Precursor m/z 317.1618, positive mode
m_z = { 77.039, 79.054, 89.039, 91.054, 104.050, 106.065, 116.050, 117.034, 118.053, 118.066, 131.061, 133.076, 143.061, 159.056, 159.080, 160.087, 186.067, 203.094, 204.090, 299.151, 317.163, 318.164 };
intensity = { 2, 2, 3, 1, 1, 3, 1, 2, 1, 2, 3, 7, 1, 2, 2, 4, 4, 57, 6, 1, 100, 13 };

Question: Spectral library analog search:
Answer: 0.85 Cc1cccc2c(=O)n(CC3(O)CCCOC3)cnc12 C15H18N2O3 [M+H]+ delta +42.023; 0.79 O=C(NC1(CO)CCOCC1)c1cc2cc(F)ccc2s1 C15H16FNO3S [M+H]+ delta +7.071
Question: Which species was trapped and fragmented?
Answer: [M+H]+
Question: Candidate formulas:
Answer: C8H22ClFN8O2 (+2.2 ppm), C16H20N4O3 (+3.1 ppm), C14H17FN8 (-4.7 ppm), C12H24F3N2O2P (+5.6 ppm), C9H25FN6OS2 (+9.5 ppm); 35 CHNOPSFCl formulas within 10 ppm
Question: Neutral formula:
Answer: C16H20N4O3
Question: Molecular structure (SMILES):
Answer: C1CC(CO)(NC(=O)c2ccc(-n3cncn3)c(C)c2)CCO1
Question: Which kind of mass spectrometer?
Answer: Bruker timsTOF Pro 2
Question: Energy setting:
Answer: 20/40/60 eV combined
Question: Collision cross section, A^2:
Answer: 190.9
